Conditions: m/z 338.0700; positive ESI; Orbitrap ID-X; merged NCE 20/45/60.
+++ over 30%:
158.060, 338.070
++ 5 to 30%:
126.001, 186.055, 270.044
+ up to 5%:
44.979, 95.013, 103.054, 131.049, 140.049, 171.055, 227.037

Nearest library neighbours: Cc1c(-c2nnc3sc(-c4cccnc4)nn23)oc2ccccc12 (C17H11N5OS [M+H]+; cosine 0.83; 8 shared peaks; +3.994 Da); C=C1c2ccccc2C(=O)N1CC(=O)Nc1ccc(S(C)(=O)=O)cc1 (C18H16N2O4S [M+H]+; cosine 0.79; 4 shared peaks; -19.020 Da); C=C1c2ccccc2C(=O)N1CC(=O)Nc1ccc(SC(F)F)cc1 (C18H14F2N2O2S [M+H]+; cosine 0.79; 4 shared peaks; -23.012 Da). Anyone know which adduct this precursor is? [M+H]+. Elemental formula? C16H11N5O2S. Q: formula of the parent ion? C16H12N5O2S+. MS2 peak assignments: 227.037 C11H7N4S+, 103.054 C8H7+. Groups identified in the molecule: benzene ring; furan. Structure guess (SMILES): Cc1cc(-c2nn3c(-c4oc5ccccc5c4C)nnc3s2)no1.
